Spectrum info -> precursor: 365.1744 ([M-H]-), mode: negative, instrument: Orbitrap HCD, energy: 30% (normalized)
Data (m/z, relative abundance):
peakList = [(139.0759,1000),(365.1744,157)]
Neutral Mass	366.1831
Candidate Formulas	C21H25F3O2 (+2.8 ppm), C11H23F5N6O2 (+3.9 ppm), C23H26O4 (-3.9 ppm), C15H28ClFN4O3 (-4.7 ppm), C19H30N2OS2 (+4.7 ppm); 31 CHNOPSFCl formulas within 5 ppm
Formula	C23H26O4
Fragments	139.0759 C8H11O2-
Class	Organoheterocyclic compounds > Benzopyrans > 1-benzopyrans
Smiles	CC1(C)CC(=O)C(C2C3=C(CC(C)(C)CC3=O)Oc3ccccc32)C(=O)C1
